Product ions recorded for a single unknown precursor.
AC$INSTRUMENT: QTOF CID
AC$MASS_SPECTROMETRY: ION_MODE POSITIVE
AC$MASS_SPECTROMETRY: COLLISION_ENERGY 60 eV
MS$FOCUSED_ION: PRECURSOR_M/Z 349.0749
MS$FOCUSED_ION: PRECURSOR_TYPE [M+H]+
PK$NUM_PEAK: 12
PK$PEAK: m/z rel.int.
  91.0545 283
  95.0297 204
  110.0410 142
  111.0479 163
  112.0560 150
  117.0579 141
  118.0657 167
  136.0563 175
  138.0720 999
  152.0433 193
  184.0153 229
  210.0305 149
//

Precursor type [M+H]+; M(neutral) = 349.0749 - 1.0073 = 348.0676 Da.
Against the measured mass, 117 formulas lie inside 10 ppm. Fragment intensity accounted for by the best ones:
C15H16ClF3N2S +0.4 ppm, 100%
C12H11F3N4O5 -1.5 ppm, 100%
C15H10F2N4O4 +1.8 ppm, 100%
C13H12F4N4OS +2.4 ppm, 100%
Spectrum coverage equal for C13H12F4N4OS and C12H11F3N4O5. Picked C13H12F4N4OS, +2.4 ppm, RDBE 8.
Given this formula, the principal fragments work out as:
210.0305 C6H7F3N3S+, loss of C7H6FNO
184.0153 C4H5F3N3S+, loss of C9H8FNO
152.0433 C4H5F3N3+, loss of C9H8FNOS
112.0560 C6H7FN+, loss of C7H6F3N3OS
Proposed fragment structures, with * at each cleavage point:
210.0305 *C(C)Sc1nncn1CC(F)(F)F
184.0153 *Sc1nncn1CC(F)(F)F
152.0433 *c1nncn1CC(F)(F)F
112.0560 *Nc1cccc(F)c1
All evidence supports C13H12F4N4OS with the connectivity CC(Sc1nncn1CC(F)(F)F)C(=O)Nc1cccc(F)c1.
